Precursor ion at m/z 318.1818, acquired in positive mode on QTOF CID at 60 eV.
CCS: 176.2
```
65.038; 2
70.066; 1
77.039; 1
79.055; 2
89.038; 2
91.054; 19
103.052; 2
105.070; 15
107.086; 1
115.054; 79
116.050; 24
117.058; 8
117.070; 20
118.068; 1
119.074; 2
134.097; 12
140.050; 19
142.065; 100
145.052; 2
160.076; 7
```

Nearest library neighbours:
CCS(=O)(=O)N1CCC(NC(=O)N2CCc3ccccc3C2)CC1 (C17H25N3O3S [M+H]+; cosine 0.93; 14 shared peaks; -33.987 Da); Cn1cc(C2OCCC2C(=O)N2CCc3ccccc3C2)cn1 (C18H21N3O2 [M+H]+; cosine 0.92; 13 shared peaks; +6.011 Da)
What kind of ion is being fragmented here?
[M+H]+
Formula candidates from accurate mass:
C10H23N9OS (-0.3 ppm), C17H23N3O3 (+1.8 ppm), C15H20FN7 (-6.0 ppm), C17H23F4N (-6.7 ppm), C12H21F2N7O (-9.6 ppm); 22 CHNOPSFCl formulas within 10 ppm
Give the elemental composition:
C17H23N3O3
Assign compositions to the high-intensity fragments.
142.065 C10H8N+, 116.050 C8H6N+, 115.054 C9H7+
Assigned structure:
C1CN(C(=O)OC)CCC1NC(=O)N1CCc2ccccc2C1
Compound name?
methyl 4-[(1,2,3,4-tetrahydroisoquinoline-2-carbonyl)amino]piperidine-1-carboxylate
